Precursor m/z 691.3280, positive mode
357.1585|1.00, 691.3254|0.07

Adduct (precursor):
[2M+Na]+
Computed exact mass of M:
334.1693
Molecular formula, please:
C18H23FN2O3
Precursor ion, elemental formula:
C36H46F2N4NaO6+
Main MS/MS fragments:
357.1585 C18H23FN2NaO3+
Instrument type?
Bruker timsTOF Pro 2
CE:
stepped 20/40/60 eV
CCS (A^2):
247.9
